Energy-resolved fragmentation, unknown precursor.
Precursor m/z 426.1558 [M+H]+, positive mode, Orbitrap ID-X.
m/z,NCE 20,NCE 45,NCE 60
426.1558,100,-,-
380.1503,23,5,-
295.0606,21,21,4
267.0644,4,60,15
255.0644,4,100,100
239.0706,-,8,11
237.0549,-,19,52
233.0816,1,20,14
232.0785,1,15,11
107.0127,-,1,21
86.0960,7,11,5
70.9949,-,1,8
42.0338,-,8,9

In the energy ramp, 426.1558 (C23H24NO7+) starts as the base peak and 255.0644 (C15H11O4+) ends as it.
- Assigned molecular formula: C23H23NO7
- Elucidated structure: CC(C)CC(NC(=O)COc1cc(O)c2c(=O)cc(-c3ccccc3)oc2c1)C(=O)O
